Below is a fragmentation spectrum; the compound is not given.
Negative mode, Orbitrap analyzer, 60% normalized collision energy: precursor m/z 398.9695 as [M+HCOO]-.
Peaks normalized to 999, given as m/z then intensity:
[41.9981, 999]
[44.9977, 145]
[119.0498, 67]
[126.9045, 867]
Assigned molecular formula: C9H11IN2O5. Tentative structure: O=c1[nH]c(=O)n(C2CC(O)C(CO)O2)cc1I. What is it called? idoxuridine.
